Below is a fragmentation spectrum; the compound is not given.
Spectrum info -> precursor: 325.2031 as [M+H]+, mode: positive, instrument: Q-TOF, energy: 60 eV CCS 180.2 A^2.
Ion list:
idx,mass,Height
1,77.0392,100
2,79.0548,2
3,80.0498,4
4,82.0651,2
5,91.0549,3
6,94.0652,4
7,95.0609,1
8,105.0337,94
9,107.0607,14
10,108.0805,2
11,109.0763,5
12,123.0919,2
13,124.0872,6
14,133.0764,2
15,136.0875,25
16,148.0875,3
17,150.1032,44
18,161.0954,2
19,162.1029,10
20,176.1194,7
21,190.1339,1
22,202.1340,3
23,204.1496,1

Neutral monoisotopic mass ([M+H]+): 325.2031 - 1.0073 = 324.1958 Da
10 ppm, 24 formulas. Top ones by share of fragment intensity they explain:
C16H25FN4O2 -1.0 ppm, 100%
C19H24N4O +2.5 ppm, 100%
C12H21FN10 +7.3 ppm, 72%
C16H28N4OS -7.9 ppm, 100%
Tied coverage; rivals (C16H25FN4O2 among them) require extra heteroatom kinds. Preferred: C19H24N4O, +2.5 ppm, RDBE 10.
Given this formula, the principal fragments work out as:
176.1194 C10H14N3+, loss of C9H11NO
162.1029 C9H12N3+, loss of C10H13NO
150.1032 C8H12N3+, loss of C11H13NO
136.0875 C7H10N3+, loss of C12H15NO
124.0872 C6H10N3+, loss of C13H15NO
109.0763 C6H9N2+, loss of C13H16N2O
107.0607 C6H7N2+, loss of C13H18N2O
105.0337 C7H5O+, loss of C12H20N4; benzoyl
77.0392 C6H5+, loss of C13H20N4O; phenyl
Answer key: N-{[1-(4,5-dimethylpyrimidin-2-yl)piperidin-3-yl]methyl}benzamide (C19H24N4O); SMILES Cc1cnc(N2CCCC(CNC(=O)c3ccccc3)C2)nc1C
